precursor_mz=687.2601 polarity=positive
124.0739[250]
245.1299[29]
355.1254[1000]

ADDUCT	[2M+Na]+
NEUTRAL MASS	332.1348
FORMULA	C15H19F3N2O3
FRAGMENTS	124.0739 C5H11NNaO+
SMILES	COc1ccc(C(NC(=O)N2CCCC2CO)C(F)(F)F)cc1
NAME	(2S)-2-(hydroxymethyl)-N-[2,2,2-trifluoro-1-(4-methoxyphenyl)ethyl]pyrrolidine-1-carboxamide
INSTRUMENT	Bruker timsTOF Pro 2
COLLISION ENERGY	60 eV
CCS	254.9
